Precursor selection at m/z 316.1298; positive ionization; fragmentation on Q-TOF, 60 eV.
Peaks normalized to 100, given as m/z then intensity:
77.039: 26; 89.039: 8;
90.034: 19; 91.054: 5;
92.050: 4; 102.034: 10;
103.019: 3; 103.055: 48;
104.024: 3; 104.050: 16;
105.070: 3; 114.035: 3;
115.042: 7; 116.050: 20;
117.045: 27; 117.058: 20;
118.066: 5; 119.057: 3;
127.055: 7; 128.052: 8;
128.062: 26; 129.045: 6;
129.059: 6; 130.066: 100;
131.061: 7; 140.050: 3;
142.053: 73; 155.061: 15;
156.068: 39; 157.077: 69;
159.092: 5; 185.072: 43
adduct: [M+H]+
neutral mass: 315.1219
fragments: 185.072 C11H9N2O+; 157.077 C10H9N2+; 156.068 C10H8N2+; 142.053 C9H6N2+; 130.066 C9H8N+; 117.058 C8H7N+; 116.050 C8H6N+; 77.039 C6H5+
formula: C16H17N3O4
rdbe: 10
smiles: Cc1cnn(-c2ccc(C(=O)N3CCOCC3C(=O)O)cc2)c1
